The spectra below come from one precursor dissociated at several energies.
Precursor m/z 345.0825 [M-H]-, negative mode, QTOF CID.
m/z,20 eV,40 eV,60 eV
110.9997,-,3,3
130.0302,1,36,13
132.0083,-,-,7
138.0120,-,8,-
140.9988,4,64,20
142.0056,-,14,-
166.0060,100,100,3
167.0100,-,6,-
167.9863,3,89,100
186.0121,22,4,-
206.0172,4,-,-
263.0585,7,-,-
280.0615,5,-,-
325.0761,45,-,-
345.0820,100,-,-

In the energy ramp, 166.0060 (C8H5ClNO-) starts as the base peak and 167.9863 (C7H3ClNO2-) ends as it.
Label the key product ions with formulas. 325.0761 C15H15ClFN2O3-, 167.9863 C7H3ClNO2-, 166.0060 C8H5ClNO-, 130.0302 C8H4NO-. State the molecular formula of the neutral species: C15H17ClF2N2O3. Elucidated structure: O=C(CC1CCCC(=O)N1)Nc1cccc(Cl)c1OCC(F)F. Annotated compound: N-[3-chloro-2-(2,2-difluoroethoxy)phenyl]-2-(6-oxopiperidin-2-yl)acetamide.
